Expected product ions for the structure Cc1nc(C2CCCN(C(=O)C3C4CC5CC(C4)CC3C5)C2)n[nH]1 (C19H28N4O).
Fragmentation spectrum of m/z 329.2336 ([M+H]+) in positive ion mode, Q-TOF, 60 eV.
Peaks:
strong (>30%): 93.0701 [C7H9+] 135.1173 [C10H15+] 138.1030 [C7H12N3+] 167.1296 [C8H15N4+]
medium (5-30%): 67.0546 [C5H7+] 77.0389 79.0545 [C6H7+] 81.0700 [C6H9+] 96.0558 [C4H6N3+] 107.0858 [C8H11+] 136.0872 [C7H10N3+] 165.1139 [C8H13N4+]
Ion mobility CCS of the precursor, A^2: 182.0
